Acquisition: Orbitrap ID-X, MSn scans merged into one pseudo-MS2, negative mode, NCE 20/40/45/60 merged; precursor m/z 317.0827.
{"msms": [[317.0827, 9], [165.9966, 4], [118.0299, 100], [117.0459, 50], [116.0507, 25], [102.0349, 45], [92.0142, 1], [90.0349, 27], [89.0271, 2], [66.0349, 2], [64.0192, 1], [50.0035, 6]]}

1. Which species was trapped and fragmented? [M-H]-
2. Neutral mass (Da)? 318.0899
3. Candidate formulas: C13H14N6O2S (+0.3 ppm), C10H23O7PS (-0.7 ppm), C11H23ClO6S (-1.3 ppm), C18H16F2OS (+3.1 ppm); 37 CHNOPSFCl formulas within 5 ppm
4. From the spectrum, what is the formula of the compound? C13H14N6O2S
5. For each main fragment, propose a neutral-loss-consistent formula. 165.9966 C7H4NO2S-; 102.0349 C7H4N-
6. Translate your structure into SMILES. c1cc(C#N)ccc1S(=O)(=O)NC1CCc2nnnn2CC1
